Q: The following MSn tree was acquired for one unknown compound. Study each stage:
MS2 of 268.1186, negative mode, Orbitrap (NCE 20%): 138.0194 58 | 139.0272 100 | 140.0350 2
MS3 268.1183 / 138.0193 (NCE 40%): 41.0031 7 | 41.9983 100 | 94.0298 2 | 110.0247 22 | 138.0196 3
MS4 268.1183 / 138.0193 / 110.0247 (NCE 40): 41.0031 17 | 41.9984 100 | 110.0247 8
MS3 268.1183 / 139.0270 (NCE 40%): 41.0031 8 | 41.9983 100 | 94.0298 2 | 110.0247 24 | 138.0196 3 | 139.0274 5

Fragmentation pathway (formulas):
C13H18NO5-, minus C7H14O2 gives C6H4NO3-, minus CO gives C5H4NO2-
C13H18NO5-, minus C7H13O2 gives C6H5NO3-
Selected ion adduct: [M-H]-
Give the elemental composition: C13H19NO5
Predicted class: Pyridines and derivatives / Hydropyridines
What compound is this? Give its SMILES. COC(O)(CC(C)C)C1Oc2cc(C)[nH]c(=O)c2O1
So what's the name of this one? 2-(1-hydroxy-1-methoxy-3-methylbutyl)-6-methyl-5H-[1,3]dioxolo[4,5-c]pyridin-4-one
